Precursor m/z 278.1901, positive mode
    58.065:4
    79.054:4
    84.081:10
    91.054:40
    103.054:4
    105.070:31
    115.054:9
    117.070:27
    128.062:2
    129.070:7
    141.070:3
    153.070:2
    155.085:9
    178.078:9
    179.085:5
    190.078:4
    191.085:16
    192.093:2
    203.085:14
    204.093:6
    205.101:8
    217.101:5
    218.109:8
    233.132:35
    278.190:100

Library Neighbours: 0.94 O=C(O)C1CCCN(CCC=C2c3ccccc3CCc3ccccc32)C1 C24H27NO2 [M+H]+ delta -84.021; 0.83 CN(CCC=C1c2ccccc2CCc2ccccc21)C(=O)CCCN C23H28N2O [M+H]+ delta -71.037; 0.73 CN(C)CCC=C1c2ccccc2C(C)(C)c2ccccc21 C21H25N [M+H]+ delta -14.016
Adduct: [M+H]+
Neutral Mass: 277.1830
Candidate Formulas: C10H21F2N7 (+0.6 ppm), C20H23N (-0.8 ppm), C12H27N3O2S (+1.5 ppm), C17H24FNO (-4.9 ppm)
Formula: C20H23N
Precursor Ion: C20H24N+
Fragments: 233.132 C18H17+; 191.085 C15H11+; 117.070 C9H9+; 105.070 C8H9+; 91.054 C7H7+
Smiles: CN(C)CCC=C1c2ccccc2CCc2ccccc21
Name: amitriptyline
Instrument: Orbitrap ID-X
Collision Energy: NCE 20/30/60 merged
